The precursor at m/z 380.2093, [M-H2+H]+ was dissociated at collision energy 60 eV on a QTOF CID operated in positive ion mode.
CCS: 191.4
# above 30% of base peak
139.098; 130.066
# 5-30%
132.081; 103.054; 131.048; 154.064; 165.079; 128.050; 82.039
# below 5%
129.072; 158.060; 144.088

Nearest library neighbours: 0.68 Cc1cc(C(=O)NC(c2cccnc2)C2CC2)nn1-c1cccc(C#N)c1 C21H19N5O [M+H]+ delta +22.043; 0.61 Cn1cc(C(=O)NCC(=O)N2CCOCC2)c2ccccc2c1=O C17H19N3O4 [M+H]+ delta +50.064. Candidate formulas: C21H27N5O2 (+3.1 ppm), C13H32ClN9S (-3.5 ppm), C17H32FNO7 (+3.7 ppm), C15H29F6N3O (-10.0 ppm); 36 CHNOPSFCl formulas within 10 ppm. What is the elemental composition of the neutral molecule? C21H27N5O2. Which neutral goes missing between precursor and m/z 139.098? C15H15NO2. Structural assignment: C(=O)(CC(C)C)N1Cc2ccccc2CC1C(=O)Nc1nnc(C)n1C1CC1.
